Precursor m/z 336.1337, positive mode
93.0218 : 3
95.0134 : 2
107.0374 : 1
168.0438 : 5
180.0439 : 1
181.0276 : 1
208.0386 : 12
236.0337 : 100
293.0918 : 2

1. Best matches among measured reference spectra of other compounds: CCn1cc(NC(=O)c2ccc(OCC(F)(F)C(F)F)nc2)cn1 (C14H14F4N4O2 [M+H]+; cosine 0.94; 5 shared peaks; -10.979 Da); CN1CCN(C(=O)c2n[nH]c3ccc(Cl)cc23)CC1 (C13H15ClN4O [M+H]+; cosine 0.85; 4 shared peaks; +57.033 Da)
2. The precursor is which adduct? [M+H]+
3. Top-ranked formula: C14H17F4N3O2
4. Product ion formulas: 236.0337 C9H6F4NO2+, 208.0386 C8H6F4NO+
5. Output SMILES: CN1CCN(C(=O)c2ccc(OCC(F)(F)C(F)F)nc2)CC1
6. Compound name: 1-methyl-4-[6-(2,2,3,3-tetrafluoropropoxy)pyridine-3-carbonyl]piperazine
7. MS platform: Bruker timsTOF Pro 2
8. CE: 40 eV
9. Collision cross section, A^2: 183.8
